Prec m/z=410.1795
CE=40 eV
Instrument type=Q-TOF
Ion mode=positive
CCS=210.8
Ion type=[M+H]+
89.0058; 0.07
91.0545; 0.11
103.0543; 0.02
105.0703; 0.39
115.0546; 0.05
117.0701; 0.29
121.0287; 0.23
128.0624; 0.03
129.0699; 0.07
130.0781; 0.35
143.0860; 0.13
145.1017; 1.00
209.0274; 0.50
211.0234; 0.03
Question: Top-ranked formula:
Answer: C24H27NO3S
Question: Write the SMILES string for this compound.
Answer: Cc1ccccc1C1CC(N(C(=O)c2ccc(S(=O)(=O)C3CC3)cc2)C2CC2)C1
Question: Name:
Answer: 4-(cyclopropanesulfonyl)-N-cyclopropyl-N-[3-(2-methylphenyl)cyclobutyl]benzamide
